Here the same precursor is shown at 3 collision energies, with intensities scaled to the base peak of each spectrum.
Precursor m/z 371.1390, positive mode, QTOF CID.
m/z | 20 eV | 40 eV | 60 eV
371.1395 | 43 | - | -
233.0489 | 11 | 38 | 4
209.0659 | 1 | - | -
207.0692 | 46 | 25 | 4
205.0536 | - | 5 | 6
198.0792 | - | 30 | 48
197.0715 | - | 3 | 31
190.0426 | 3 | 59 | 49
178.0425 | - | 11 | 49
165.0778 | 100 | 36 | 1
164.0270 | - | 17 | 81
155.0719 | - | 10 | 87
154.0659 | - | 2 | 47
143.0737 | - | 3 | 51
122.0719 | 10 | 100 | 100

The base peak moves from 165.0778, C7H9N4O+, at the lowest energy to 122.0719, C6H8N3+, at the highest.
1. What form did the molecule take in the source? [M+H]+
2. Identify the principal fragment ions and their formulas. 233.0489 C12H10ClN2O+; 207.0692 C11H12ClN2+; 197.0715 C12H9N2O+; 190.0426 C11H9ClN+; 178.0425 C10H9ClN+; 165.0778 C7H9N4O+; 164.0270 C9H7ClN+; 154.0659 C11H8N+
3. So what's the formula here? C18H19ClN6O
4. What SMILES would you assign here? O=C(NCc1nc(C2CC2)n[nH]1)N1CCn2c(cc3c(Cl)cccc32)C1
